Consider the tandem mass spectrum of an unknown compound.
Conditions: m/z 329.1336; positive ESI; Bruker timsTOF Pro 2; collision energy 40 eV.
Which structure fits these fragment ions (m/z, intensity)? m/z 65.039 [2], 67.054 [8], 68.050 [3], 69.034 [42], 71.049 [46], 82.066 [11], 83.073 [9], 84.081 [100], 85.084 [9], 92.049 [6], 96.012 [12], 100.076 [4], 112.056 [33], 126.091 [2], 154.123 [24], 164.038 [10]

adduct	[M+H]+
fragments	112.056 C6H7FN+, 96.012 CH6NO2S+, 84.081 C5H10N+, 71.049 C4H7O+, 69.034 C4H5O+
formula	C15H21FN2O3S
smiles	O=S(=O)(C1CCOC1)N1CCC(Nc2ccccc2F)CC1
